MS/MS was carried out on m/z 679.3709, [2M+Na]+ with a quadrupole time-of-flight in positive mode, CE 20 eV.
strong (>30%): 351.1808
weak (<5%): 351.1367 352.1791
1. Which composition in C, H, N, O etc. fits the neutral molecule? C18H24N4O2
